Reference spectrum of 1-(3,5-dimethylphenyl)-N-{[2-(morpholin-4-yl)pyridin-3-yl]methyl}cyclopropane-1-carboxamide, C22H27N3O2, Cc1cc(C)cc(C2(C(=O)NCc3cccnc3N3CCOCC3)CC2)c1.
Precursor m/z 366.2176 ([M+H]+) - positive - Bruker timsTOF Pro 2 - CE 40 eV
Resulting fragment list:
# Mass	Relative intensity	Ion
177.1026	1.00	C10H13N2O+
165.1028	0.41	C9H13N2O+
149.1079	0.26	C9H13N2+
149.0714	0.31	C8H9N2O+
145.1016	0.87	C11H13+
134.0840	0.10	C8H10N2+
133.0766	0.14	C8H9N2+
121.0766	0.38	C7H9N2+
